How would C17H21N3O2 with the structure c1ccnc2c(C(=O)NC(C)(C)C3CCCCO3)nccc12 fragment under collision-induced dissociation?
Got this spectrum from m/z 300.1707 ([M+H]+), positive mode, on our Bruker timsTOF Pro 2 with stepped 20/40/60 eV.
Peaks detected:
300.1712 78
174.0671 79
157.0404 29
147.0560 3
129.0454 100
127.1123 21
102.0344 10
